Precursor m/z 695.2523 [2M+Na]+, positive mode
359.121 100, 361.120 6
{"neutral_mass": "336.1308", "formula": "C17H21FN2O2S", "instrument": "Bruker timsTOF Pro 2", "collision_energy": "40 eV", "ccs": "245.5"}
